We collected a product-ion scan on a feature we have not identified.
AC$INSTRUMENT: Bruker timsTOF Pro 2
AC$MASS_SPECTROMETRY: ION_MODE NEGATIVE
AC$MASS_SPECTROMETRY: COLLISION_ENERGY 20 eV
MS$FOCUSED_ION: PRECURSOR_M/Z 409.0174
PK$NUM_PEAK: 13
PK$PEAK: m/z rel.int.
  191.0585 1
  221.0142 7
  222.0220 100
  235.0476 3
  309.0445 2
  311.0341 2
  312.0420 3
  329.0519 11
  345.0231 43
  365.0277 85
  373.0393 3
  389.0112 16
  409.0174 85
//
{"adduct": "[M-H]-", "formula": "C16H12ClFN4O4S", "smiles": "O=C(O)CCc1nc2c(=O)[nH]c(SCc3c(F)cccc3Cl)nc2nc1O"}
